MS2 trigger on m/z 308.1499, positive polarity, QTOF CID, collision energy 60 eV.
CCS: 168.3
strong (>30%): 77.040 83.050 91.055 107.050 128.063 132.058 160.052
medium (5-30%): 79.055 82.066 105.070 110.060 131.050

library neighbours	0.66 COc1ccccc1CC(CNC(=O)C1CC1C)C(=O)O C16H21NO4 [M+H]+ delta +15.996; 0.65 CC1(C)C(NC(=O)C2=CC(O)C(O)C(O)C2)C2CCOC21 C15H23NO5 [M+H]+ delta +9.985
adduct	[M+H]+
neutral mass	307.1420
candidate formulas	C9H21N7O3S (-0.1 ppm), C16H21NO5 (+2.1 ppm), C7H20F3N7OS (+7.8 ppm); 23 CHNOPSFCl formulas within 10 ppm
formula	C16H21NO5
fragments	160.052 C10H8O2+, 132.058 C9H8O+, 107.050 C7H7O+, 91.055 C7H7+, 77.040 C6H5+
smiles	CC1(C(=O)O)CN(C(=O)C(Oc2ccccc2)C(C)(C)O)C1
name	1-(3-hydroxy-3-methyl-2-phenoxybutanoyl)-3-methylazetidine-3-carboxylic acid
